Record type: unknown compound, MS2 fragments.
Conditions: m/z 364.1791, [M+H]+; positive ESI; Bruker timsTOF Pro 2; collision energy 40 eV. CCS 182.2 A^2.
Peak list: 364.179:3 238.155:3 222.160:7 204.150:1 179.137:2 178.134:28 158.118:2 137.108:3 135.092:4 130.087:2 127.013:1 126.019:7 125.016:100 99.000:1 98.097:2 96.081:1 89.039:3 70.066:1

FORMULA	C19H26ClN3O2
GROUPS	alcohol; tertiary amine; benzene ring; piperidine; pyrazole; aryl chloride
SMILES	Cn1nccc1C1CCN(CC(O)COCc2ccccc2Cl)CC1
